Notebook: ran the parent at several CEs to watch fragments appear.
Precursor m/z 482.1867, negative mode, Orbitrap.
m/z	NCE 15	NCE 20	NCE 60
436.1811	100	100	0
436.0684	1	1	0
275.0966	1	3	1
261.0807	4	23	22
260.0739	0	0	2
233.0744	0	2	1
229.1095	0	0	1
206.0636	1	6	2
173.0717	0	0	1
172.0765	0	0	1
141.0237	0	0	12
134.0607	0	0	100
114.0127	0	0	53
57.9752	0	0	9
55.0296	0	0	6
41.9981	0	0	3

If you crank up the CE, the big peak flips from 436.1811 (C23H26N5O2S-) to 134.0607 (C8H8NO-).
{"adduct": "[M+HCOO]-", "formula": "C23H27N5O2S", "smiles": "CCc1cccc(C)c1NC(=O)CSc1nnc(CNC(=O)c2cccc(C)c2)n1C"}
